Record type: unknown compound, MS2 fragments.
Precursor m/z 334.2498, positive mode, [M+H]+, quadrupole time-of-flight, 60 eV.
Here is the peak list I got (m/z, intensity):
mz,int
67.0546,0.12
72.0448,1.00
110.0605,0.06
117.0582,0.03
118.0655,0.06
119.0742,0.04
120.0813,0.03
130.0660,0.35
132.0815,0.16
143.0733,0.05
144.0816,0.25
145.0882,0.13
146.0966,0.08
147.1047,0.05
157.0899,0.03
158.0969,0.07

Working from [M+H]+: M = 334.2498 - 1.0073 = 333.2425 Da.
Mass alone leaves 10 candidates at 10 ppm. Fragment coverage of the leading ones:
C16H32FN3O3 -0.7 ppm, 48%
C19H31N3O2 +2.7 ppm, 100%
C12H28FN9O +7.3 ppm, 60%
C24H31N -9.4 ppm, 58%
Final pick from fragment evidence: C19H31N3O2, at +2.7 ppm, RDBE 6.
Reading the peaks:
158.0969 C11H12N+, loss of C8H20N2O2
146.0966 C10H12N+, loss of C9H20N2O2
145.0882 C10H11N+, loss of C9H21N2O2
144.0816 C10H10N+, loss of C9H22N2O2
132.0815 C9H10N+, loss of C10H22N2O2
130.0660 C9H8N+, loss of C10H24N2O2
118.0655 C8H8N+, loss of C11H24N2O2
72.0448 C3H6NO+, loss of C16H26N2O
67.0546 C5H7+, loss of C14H25N3O2
Product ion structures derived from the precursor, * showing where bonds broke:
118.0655 *Cc1cccc(N*)c1C
72.0448 *C(=O)N(C)C
Result: N,N-dimethyl-4-({2-methyl-3-[(propan-2-yloxy)methyl]phenyl}amino)piperidine-1-carboxamide | C19H31N3O2 | Cc1c(COC(C)C)cccc1NC1CCN(C(=O)N(C)C)CC1
